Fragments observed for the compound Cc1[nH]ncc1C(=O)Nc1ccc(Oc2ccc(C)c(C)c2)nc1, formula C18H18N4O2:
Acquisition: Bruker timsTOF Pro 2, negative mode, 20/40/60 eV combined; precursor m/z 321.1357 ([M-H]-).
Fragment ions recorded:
strong (>30%): 81.0466 [C4H5N2-] 108.0333 [C5H4N2O-] 321.1358 [C18H17N4O2-]
medium (5-30%): 213.1032 [C13H13N2O-]
CCS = 193.4
